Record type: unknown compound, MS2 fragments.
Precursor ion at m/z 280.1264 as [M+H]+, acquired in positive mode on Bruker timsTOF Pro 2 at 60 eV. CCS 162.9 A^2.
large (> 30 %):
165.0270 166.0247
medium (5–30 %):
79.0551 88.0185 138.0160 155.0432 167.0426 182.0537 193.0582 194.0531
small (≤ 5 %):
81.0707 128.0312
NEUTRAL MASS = 279.1183
PRECURSOR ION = C14H16F2N3O+
FRAGMENTS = 182.0537 C8H6F2N3+; 167.0426 C8H5F2N2+; 165.0270 C8H3F2N2+
FORMULA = C14H15F2N3O
RDBE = 8
GROUPS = alcohol, aniline nitrogen, benzene ring, pyrimidine, aryl fluoride
SMILES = N(c1ncnc2cc(F)c(F)cc12)C1CCCCC1O
